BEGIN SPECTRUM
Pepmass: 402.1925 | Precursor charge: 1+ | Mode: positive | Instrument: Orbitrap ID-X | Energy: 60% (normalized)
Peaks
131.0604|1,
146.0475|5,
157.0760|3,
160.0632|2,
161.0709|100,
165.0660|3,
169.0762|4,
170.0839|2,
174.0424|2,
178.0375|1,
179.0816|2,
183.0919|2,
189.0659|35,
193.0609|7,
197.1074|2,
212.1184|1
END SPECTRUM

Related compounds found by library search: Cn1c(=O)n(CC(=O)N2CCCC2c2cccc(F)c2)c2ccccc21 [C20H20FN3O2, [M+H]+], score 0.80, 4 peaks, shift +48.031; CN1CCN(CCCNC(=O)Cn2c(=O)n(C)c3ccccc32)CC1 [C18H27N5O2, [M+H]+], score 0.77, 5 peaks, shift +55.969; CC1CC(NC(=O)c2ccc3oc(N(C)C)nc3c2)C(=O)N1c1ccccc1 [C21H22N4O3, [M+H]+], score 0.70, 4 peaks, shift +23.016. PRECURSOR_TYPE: [M+H]+. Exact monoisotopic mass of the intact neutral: 401.1852. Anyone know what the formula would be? C23H23N5O2. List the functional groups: amide, benzene ring, pyridine, piperidine, pyrazole. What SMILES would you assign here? Cn1c(=O)c2ccc(C(=O)N3CCC(c4ccc5cccnc5n4)CC3)cc2n1C.
